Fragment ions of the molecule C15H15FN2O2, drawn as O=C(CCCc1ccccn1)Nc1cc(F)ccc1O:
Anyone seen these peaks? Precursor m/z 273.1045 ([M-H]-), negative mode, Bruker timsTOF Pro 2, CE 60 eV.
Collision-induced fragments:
TALL (30-100%):
125.028	126.036
MEDIUM (5-30%):
89.003	106.030	109.009
SHORT (0-5%):
78.035	105.022
CCS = 162.9
